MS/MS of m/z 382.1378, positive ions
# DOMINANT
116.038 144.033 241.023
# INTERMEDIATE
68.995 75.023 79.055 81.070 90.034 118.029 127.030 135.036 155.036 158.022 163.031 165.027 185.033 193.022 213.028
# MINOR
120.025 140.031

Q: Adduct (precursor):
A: [M+H]+
Q: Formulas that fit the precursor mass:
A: C18H18F3N3O3 (+1.3 ppm), C15H23Cl2F2N5 (+1.7 ppm), C11H15F4N9O2 (+5.4 ppm); 114 CHNOPSFCl formulas within 10 ppm
Q: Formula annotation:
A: C18H18F3N3O3
Q: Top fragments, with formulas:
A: 241.023 C10H4F3N2O2+, 213.028 C9H4F3N2O+, 185.033 C8H4F3N2+, 155.036 C10H5NO+, 90.034 C6H4N+, 81.070 C6H9+, 75.023 C6H3+, 68.995 CF3+
Q: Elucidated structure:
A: O=C(c1cccc(-c2noc(C(F)(F)F)n2)c1)N1CCOC2(CCCC2)C1
Q: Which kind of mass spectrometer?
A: Bruker timsTOF Pro 2
Q: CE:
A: 60 eV
Q: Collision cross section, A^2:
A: 188.6
